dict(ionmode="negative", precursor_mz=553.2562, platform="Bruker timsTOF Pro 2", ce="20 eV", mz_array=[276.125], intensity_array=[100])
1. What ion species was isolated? [2M-H]-
2. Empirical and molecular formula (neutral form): C15H19NO4
3. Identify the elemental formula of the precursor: C30H37N2O8-
